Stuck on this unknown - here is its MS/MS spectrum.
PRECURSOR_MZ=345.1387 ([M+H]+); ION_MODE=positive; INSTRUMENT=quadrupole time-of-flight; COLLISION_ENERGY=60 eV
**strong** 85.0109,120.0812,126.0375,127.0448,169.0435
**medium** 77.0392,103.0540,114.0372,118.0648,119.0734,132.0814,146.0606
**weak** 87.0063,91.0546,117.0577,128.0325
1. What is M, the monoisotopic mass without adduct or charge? 344.1307
2. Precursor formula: C17H21N4O2S+
3. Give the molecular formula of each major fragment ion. 169.0435 C7H9N2OS+, 132.0814 C9H10N+, 127.0448 C6H9NS+, 126.0375 C6H8NS+, 120.0812 C8H10N+, 119.0734 C8H9N+, 118.0648 C8H8N+, 114.0372 C5H8NS+
4. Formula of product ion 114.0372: C5H8NS+
5. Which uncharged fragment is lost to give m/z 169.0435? C10H12N2O
6. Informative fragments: 77.0392 = phenyl
7. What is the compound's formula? C17H20N4O2S
8. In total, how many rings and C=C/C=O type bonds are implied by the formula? 10
9. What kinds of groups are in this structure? amide, urea, benzene ring, thiazole
10. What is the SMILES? Cc1nc(C)c(CNC(=O)NCC(=O)N2CCc3ccccc32)s1
